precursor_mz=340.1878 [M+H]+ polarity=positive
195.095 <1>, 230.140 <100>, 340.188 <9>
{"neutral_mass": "339.1808", "formula": "C17H21N7O", "fragments": "230.140 C12H16N5+", "smiles": "Cc1cnc(OCC2CCCN(c3ncnc4c3cnn4C)C2)nc1", "instrument": "Orbitrap ID-X", "collision_energy": "NCE 20%"}
